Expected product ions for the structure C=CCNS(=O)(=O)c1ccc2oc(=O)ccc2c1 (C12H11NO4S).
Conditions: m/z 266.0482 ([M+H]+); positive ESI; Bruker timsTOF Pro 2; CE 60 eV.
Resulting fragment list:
m, 5-30%: 145.0282 [C9H5O2+], 90.0556, 77.0386 [C6H5+], 76.0318, 74.0152
s, >30%: 146.0370 [C9H6O2+], 118.0422 [C8H6O+], 102.0471 [C8H6+], 90.0469, 89.0393
